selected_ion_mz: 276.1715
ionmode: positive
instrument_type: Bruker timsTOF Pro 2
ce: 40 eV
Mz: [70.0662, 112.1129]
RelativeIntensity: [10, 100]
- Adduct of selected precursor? [M+H]+
- What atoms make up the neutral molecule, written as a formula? C15H21N3O2
- Number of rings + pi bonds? 7
- Molecular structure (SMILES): Cc1cc(-c2noc(CN3CCC(C)CC3)n2)c(C)o1
